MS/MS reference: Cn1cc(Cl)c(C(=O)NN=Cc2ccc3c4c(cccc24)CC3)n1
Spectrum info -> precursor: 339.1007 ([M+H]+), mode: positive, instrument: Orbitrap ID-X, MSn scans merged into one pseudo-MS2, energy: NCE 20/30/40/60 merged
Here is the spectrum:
above 30% of base peak: 180.0807 143.0005 339.1008 152.0619 160.0272 | 5-30%: 153.0697 73.9791 150.0462 181.0759 80.0368 42.0338 171.0804 87.9947 52.0181 185.0225
